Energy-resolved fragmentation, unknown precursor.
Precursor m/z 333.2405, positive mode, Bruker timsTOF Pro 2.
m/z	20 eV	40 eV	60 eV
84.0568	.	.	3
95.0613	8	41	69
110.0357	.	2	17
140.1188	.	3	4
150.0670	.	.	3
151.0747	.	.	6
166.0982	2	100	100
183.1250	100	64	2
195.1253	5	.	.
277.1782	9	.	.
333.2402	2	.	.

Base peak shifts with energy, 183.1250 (C8H15N4O+) first, then 166.0982 (C8H12N3O+) at the top of the ramp.
ADDUCT: [M+H]+
FRAGMENTS: 183.1250 C8H15N4O+, 166.0982 C8H12N3O+, 95.0613 C5H7N2+
FORMULA: C17H28N6O
SMILES: Cc1n[nH]cc1CNC(=O)Nc1cc(C(C)(C)C)nn1C(C)(C)C
NAME: 1-(1,3-di-tert-butyl-1H-pyrazol-5-yl)-3-[(3-methyl-1H-pyrazol-4-yl)methyl]urea
